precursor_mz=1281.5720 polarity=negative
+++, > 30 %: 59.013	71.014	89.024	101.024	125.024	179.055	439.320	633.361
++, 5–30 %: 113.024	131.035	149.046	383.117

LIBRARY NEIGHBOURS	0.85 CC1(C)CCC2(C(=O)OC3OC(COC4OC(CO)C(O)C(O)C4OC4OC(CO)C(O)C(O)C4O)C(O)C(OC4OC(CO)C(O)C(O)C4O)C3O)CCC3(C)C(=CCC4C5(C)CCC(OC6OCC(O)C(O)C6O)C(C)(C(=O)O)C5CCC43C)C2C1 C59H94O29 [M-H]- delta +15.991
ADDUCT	[M-H]-
NEUTRAL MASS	1282.5830
FORMULA	C59H94O30
FRAGMENTS	179.055 C6H11O6-, 125.024 C6H5O3-, 89.024 C3H5O3-, 71.014 C3H3O2-, 59.013 C2H3O2-
DIAGNOSTIC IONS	113.024 = hexuronic-acid or hexose ring fragment, 59.013 = acetate or sugar cross-ring ion
RDBE	13
CLASS	Prenol lipids / Terpene glycosides
NP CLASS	Terpenoids / Triterpenoids
SMILES	CC1(C)CCC2(C(=O)OC3OC(COC4OC(COC5OC(CO)C(O)C(O)C5O)C(O)C(O)C4O)C(O)C(OC4OC(CO)C(O)C(O)C4O)C3O)C(O)CC3(C)C(=CCC4C5(C)CCC(OC6OCC(O)C(O)C6O)C(C)(C(=O)O)C5CCC43C)C2C1
INSTRUMENT	Orbitrap ID-X
COLLISION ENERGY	30% (normalized)
